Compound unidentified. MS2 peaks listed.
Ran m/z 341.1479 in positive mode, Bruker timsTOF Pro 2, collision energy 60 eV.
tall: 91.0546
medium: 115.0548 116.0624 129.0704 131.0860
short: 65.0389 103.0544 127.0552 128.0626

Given [M+H]+, one obtains M = 341.1479 - 1.0073 = 340.1406 Da.
Elemental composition C17H19F3N2O2 (+2.2 ppm, RDBE 8), picked from 61 formulas within 10 ppm.
Fragment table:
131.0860 C10H11+, loss of C7H9F3N2O2
129.0704 C10H9+, loss of C7H11F3N2O2
128.0626 C10H8+, loss of C7H12F3N2O2
116.0624 C9H8+, loss of C8H12F3N2O2
103.0544 C8H7+, loss of C9H13F3N2O2
91.0546 C7H7+, loss of C10H13F3N2O2
The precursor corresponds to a C17H19F3N2O2 species with structure Cc1ccccc1C1(C(=O)N2CC(C(N)=O)C(C(F)(F)F)C2)CC1.
FYI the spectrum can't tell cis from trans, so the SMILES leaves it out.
